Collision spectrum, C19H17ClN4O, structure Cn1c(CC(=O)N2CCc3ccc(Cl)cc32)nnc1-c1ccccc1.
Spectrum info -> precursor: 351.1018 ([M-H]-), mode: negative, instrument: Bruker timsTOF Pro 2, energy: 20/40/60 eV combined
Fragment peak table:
major [over 30%]: 170.072 [C10H8N3-],198.067 [C11H8N3O-]
moderate [5 to 30%]: 152.028 [C8H7ClN-]
minor [up to 5%]: 351.102 [C19H16ClN4O-]
